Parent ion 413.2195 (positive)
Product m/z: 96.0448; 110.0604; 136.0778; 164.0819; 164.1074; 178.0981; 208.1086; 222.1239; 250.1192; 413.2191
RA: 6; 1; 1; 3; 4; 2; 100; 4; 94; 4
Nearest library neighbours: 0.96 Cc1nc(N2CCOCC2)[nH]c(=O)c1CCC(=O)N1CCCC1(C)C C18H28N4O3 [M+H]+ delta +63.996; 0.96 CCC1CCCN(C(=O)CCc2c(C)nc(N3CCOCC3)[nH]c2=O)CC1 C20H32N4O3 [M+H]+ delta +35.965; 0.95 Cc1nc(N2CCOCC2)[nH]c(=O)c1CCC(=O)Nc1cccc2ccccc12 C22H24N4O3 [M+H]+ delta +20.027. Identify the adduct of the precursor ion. [M+H]+. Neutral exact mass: 412.2111. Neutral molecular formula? C22H28N4O4. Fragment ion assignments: 250.1192 C12H16N3O3+, 222.1239 C11H16N3O2+, 208.1086 C10H14N3O2+, 164.1074 C10H14NO+, 96.0448 C5H6NO+. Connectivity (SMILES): COc1ccc2c(c1)CCCN2C(=O)CCc1c(C)nc(N2CCOCC2)[nH]c1=O. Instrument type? Bruker timsTOF Pro 2. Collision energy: stepped 20/40/60 eV. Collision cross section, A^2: 210.0.
